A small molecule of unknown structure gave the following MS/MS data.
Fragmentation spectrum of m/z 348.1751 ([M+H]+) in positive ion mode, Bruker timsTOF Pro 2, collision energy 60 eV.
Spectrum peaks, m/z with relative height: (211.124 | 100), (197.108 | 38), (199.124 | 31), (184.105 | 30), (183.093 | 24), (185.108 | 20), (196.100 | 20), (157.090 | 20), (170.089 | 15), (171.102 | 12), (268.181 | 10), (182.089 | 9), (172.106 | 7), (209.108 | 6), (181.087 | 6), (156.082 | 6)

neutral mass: 347.1667
precursor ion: C18H26N3O2S+
fragments: 211.124 C14H15N2+; 199.124 C13H15N2+; 197.108 C13H13N2+; 185.108 C12H13N2+; 183.093 C12H11N2+
formula: C18H25N3O2S
rdbe: 8
groups: aniline nitrogen, sulfonamide, benzene ring, pyridine, piperidine
smiles: Cc1cnc2c(C)cccc2c1N1CCC(N(C)S(C)(=O)=O)CC1
